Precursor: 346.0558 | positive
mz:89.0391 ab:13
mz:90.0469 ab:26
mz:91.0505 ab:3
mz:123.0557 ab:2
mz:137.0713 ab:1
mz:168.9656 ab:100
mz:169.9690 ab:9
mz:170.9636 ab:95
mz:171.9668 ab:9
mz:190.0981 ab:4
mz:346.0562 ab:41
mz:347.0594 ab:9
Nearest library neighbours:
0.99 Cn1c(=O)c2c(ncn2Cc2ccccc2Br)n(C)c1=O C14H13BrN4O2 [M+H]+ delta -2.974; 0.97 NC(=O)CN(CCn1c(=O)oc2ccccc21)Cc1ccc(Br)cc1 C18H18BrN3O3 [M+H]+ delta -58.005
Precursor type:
[M+H]+
Theoretical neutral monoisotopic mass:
345.0477
Top-ranked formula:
C16H16BrN3O
Elucidated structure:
N#CCCCOc1cccnc1NCc1ccc(Br)cc1
Which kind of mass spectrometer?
Bruker timsTOF Pro 2
Collision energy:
20/40/60 eV combined
CCS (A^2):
172.9
